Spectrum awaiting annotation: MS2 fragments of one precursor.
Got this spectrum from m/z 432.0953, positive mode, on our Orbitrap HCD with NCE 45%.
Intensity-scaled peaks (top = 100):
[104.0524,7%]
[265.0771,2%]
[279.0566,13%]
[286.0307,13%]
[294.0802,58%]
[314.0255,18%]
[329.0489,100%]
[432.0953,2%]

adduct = [M+H]+
precursor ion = C21H20ClFN3O2S+
fragments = 329.0489 C17H11ClFN2O2+; 279.0566 C16H8FN2O2+; 104.0524 C4H10NS+
formula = C21H19ClFN3O2S
rdbe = 13
smiles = COc1ccc(Nc2c(C(=O)N3CCSCC3)cnc3ccc(F)cc23)cc1Cl
